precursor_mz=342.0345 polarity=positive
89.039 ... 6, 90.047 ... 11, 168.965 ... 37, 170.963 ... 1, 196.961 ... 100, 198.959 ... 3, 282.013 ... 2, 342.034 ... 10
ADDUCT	[M+H]+
FORMULA	C14H16BrNO4
PRECURSOR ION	C14H17BrNO4+
FRAGMENTS	196.961 C8H6BrO+; 168.965 C7H6Br+; 90.047 C7H6+; 89.039 C7H5+
NAME	methyl 4-(4-bromo-3-methylbenzoyl)morpholine-2-carboxylate
SMILES	C1(C(=O)OC)CN(C(=O)c2ccc(Br)c(C)c2)CCO1
INSTRUMENT	Bruker timsTOF Pro 2
COLLISION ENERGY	20/40/60 eV combined
CCS	167.5
